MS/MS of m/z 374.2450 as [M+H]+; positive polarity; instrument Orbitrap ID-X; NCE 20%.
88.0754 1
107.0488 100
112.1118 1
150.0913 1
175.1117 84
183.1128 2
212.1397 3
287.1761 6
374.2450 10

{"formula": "C21H31N3O3", "precursor_ion": "C21H32N3O3+", "fragments": "287.1761 C17H23N2O2+; 175.1117 C12H15O+; 107.0488 C7H7O+", "diagnostic_ions": "107.0488 = hydroxybenzyl", "groups": "tertiary amine, urea, benzene ring, morpholine, pyrrolidine", "smiles": "O=C(NCc1ccc(OC2CCCC2)cc1)N1CCC(N2CCOCC2)C1"}
